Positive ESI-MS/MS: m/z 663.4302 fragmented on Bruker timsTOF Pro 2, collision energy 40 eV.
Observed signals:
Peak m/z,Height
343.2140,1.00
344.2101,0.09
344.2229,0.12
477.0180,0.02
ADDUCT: [2M+Na]+
FORMULA: C17H28N4O2
